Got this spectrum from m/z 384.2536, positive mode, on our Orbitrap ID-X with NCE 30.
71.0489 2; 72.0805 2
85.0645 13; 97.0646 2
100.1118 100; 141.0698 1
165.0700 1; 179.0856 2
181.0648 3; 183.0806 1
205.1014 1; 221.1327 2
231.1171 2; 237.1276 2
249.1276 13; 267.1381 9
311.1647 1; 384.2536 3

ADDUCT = [M+H]+
FORMULA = C24H33NO3
FRAGMENTS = 249.1276 C18H17O+; 100.1118 C6H14N+; 85.0645 C5H9O+
CLASS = Benzenoids / Naphthalenes
SMILES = CCN(CC)CCOC(=O)C(Cc1cccc2ccccc12)CC1CCCO1
NAME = nafronyl
